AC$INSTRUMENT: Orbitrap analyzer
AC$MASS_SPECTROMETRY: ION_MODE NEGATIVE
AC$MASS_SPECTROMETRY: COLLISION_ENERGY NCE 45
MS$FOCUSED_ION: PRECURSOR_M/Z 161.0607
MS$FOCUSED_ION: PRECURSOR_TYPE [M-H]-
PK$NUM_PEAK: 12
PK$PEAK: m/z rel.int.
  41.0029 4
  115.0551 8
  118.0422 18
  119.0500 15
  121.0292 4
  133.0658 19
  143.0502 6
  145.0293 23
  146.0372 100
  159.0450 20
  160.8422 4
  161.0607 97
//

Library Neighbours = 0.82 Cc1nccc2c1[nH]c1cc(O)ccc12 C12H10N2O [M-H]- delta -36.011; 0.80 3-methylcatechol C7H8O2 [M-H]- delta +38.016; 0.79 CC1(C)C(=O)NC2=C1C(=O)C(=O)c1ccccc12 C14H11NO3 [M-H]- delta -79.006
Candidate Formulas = C10H10O2 (-0.6 ppm), C5H11ClN4 (+4.6 ppm)
Formula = C10H10O2
Smiles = c1ccc(O)c2c1C(=O)CCC2
Name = 5-Hydroxy-1-tetralone
